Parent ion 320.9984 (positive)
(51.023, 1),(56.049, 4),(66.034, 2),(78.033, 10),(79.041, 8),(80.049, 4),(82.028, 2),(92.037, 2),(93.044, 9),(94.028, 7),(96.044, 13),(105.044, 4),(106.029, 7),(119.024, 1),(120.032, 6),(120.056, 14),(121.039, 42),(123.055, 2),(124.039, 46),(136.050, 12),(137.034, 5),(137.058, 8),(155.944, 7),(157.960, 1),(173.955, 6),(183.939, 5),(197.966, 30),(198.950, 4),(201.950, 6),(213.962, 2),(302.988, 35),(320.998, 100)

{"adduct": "[M+H]+", "formula": "C12H9BrN4O2", "neutral_losses": "H2O (water) to 302.988", "smiles": "Brc1cncc(C(=O)NNC(=O)c2cccnc2)c1", "instrument": "Orbitrap ID-X", "collision_energy": "NCE 20/30/60 merged"}
